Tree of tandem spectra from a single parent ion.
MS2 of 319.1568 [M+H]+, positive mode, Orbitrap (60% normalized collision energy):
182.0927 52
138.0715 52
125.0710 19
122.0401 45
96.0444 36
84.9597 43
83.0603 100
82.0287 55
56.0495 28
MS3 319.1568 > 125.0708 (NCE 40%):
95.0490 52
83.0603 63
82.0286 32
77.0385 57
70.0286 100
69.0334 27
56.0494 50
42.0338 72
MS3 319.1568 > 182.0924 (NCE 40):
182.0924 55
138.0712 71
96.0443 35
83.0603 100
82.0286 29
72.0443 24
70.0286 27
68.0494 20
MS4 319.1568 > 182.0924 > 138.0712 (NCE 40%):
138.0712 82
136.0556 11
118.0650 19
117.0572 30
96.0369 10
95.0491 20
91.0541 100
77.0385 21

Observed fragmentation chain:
C16H20FN4O2+ -(C8H8FN)-> C8H12N3O2+
FORMULA	C16H19FN4O2
SMILES	c1(F)ccccc1N1CCN(c2cc(=O)n(C)c(=O)n2C)CC1
NAME	6-[4-(2-fluorophenyl)piperazin-1-yl]-1,3-dimethyl-1,2,3,4-tetrahydropyrimidine-2,4-dione
